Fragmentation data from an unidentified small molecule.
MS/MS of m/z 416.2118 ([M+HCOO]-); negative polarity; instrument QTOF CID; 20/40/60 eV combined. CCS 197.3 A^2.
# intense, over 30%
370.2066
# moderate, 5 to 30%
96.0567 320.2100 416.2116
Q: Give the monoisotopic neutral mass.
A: 371.2133
Q: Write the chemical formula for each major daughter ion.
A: 370.2066 C17H26F2N5O2-; 96.0567 C4H6N3-
Q: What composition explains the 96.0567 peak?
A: C4H6N3-
Q: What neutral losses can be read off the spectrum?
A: CH2O2 (formic acid from the adduct) to 370.2066
Q: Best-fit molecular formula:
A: C17H27F2N5O2
Q: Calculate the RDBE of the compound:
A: 6
Q: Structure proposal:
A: O=C(NCc1nccn1C(F)F)NCC1(N2CCOCC2)CCCCC1
